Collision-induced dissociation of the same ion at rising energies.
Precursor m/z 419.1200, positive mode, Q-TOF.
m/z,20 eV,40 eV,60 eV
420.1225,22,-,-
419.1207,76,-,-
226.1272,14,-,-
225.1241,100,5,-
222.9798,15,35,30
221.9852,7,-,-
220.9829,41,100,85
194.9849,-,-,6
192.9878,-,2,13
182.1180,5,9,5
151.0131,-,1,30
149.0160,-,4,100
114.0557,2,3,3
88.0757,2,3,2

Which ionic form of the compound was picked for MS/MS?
[M+H]+
Key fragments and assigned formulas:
225.1241 C11H17N2O3+; 220.9829 C11H6ClOS+; 192.9878 C10H6ClS+
Top-ranked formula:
C21H23ClN2O3S
In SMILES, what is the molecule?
O=C(c1ccc(-c2ccc(Cl)cc2)s1)N1CCCC(C(=O)N2CCOCC2)C1
